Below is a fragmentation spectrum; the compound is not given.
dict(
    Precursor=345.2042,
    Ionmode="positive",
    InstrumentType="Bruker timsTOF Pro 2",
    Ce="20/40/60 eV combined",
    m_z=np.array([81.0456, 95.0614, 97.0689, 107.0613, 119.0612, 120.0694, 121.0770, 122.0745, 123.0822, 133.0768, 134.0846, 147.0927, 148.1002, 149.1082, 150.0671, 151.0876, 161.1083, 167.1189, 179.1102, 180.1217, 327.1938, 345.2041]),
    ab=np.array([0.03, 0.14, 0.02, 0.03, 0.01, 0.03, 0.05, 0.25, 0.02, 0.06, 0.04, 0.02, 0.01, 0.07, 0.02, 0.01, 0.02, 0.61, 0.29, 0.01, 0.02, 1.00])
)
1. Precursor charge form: [M+H]+
2. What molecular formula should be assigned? C17H24N6O2
3. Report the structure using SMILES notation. CNc1nc(C)cc(C(=O)NCC2CCCOC2c2nccn2C)n1
